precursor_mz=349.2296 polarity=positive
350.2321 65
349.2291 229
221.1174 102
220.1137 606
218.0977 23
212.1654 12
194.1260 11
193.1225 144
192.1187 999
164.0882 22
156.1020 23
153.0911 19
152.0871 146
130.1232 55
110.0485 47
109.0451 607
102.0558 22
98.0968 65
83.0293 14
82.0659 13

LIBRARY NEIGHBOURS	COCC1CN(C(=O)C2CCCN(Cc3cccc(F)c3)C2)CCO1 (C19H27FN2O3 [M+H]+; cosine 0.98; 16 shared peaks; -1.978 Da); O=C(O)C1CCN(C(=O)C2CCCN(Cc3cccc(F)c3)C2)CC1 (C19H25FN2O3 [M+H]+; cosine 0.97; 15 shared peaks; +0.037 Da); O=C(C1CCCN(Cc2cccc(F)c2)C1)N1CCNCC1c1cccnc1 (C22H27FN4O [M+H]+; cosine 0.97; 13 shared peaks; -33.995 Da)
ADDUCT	[M+H]+
FORMULA	C20H29FN2O2
GROUPS	amide; methoxy; tertiary amine; benzene ring; piperidine; aryl fluoride
SMILES	COC1CCCN(C(=O)C2CCCN(Cc3cccc(F)c3)C2)CC1
NAME	1-{1-[(3-fluorophenyl)methyl]piperidine-3-carbonyl}-4-methoxyazepane
INSTRUMENT	Bruker timsTOF Pro 2
COLLISION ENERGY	40 eV
CCS	179.8
